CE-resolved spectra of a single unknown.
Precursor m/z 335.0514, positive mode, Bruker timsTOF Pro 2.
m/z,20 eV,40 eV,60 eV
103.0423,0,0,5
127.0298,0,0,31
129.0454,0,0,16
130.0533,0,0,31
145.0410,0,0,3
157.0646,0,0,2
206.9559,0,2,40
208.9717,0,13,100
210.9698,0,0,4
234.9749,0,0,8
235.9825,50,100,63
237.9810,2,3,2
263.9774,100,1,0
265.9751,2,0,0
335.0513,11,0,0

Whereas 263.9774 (C10H7BrN3O+) is the most intense fragment under gentle conditions, 208.9717 (C8H6BrN2+) prevails under harsh ones.
- What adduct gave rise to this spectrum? [M+H]+
- Formula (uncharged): C14H15BrN4O
- Connectivity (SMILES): N(CC(=O)NCC1CC1)c1ncc(Br)c2cccnc12
